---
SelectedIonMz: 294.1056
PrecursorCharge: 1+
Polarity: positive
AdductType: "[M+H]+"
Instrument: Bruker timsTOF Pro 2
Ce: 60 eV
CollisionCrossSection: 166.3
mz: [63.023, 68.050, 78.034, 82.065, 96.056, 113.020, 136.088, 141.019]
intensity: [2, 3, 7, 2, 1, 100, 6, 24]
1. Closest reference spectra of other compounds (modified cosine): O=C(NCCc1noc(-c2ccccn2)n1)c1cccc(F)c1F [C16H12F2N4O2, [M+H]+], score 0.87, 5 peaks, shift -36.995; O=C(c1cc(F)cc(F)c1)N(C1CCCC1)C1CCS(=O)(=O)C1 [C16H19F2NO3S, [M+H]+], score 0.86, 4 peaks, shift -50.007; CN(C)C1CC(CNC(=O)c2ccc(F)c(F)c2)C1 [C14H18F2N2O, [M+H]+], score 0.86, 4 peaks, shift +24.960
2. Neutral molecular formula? C14H13F2N3O2
3. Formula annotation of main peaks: 113.020 C6H3F2+
4. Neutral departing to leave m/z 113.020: C8H11N3O2
5. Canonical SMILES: Cc1nnc(COC(=O)c2cc(F)cc(F)c2)n1C1CC1
